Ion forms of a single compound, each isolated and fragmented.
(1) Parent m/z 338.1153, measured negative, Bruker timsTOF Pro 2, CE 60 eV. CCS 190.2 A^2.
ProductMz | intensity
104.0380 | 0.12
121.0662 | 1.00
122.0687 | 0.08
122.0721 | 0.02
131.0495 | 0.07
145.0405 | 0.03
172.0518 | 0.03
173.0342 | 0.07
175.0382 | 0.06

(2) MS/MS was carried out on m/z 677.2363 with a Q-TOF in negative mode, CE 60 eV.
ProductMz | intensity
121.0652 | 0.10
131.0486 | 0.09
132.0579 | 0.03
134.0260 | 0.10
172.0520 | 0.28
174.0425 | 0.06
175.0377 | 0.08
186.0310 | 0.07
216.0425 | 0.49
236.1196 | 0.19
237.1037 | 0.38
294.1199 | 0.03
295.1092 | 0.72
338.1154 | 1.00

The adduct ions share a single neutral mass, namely 339.1226 from 338.1153 as [M-H]-, 339.1218 from 677.2363 as [2M-H]-.
{"formula": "C18H17N3O4", "fragments": "from the [2M-H]- precursor, 338.1154 C18H16N3O4-, 216.0425 C10H6N3O3-, 172.0520 C9H6N3O-, 131.0486 C9H7O-, 121.0652 C8H9O-", "smiles": "Cc1ccc(C)c(OCC(=O)Nc2cccc(-c3noc(=O)[nH]3)c2)c1", "name": "2-(2,5-dimethylphenoxy)-N-[3-(5-oxo-4,5-dihydro-1,2,4-oxadiazol-3-yl)phenyl]acetamide"}
